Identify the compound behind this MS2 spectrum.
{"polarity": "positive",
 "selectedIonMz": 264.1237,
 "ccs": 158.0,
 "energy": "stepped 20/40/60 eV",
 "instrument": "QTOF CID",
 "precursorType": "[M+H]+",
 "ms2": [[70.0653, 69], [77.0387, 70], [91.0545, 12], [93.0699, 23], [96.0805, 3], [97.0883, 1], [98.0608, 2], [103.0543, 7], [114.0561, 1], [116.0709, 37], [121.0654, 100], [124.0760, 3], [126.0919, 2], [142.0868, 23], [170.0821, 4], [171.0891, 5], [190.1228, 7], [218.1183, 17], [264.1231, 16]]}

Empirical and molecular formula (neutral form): C14H17NO4. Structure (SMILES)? CC(Oc1ccccc1)C(=O)N1CCCC1C(=O)O.
